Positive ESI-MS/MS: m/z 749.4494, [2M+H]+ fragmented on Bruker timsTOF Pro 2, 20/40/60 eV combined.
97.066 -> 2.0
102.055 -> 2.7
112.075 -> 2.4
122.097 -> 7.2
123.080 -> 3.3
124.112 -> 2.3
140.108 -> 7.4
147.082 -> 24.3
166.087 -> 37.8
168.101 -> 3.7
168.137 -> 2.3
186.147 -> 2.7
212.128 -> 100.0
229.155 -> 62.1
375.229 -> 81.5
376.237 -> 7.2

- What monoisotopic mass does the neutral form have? 374.2206
- What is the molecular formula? C21H30N2O4
- Fragmentation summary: 375.229 C21H31N2O4+; 229.155 C11H21N2O3+; 212.128 C11H18NO3+; 168.101 C9H14NO2+; 166.087 C9H12NO2+; 147.082 C10H11O+; 140.108 C8H14NO+; 122.097 C8H12N+
- Compute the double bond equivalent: 8
- Structure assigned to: N-(6,7-dimethyl-2,3-dihydro-1-benzofuran-3-yl)-1-ethoxy-3-hydroxy-7-azaspiro[3.5]nonane-7-carboxamide
- Write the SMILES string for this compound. CCOC1CC(O)C12CCN(C(=O)NC1COc3c1ccc(C)c3C)CC2
